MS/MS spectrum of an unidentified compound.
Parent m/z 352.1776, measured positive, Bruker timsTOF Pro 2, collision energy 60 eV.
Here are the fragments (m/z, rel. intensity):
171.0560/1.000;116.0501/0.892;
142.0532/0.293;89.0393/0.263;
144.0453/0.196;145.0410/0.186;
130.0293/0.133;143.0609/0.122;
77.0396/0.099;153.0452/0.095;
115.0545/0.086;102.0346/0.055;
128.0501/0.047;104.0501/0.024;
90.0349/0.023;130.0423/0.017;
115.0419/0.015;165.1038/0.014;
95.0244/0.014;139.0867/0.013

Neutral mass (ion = [M+H]+): 352.1776 - 1.0073 = 351.1703 Da.
formula_candidates=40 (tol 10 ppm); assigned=C19H21N5O2; error=+2.3 ppm; rdbe=12
Fragment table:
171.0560 C10H7N2O+, loss of C9H15N3O
153.0452 C10H5N2+, loss of C9H17N3O2
145.0410 C8H5N2O+, loss of C11H17N3O
143.0609 C9H7N2+, loss of C10H15N3O2
142.0532 C9H6N2+, loss of C10H16N3O2
128.0501 C9H6N+, loss of C10H16N4O2
77.0396 C6H5+, loss of C13H17N5O2; phenyl
Formula C19H21N5O2 - structure Cc1nnc(C2CCCN(C(=O)c3ccnn3-c3ccccc3)C2C)o1.
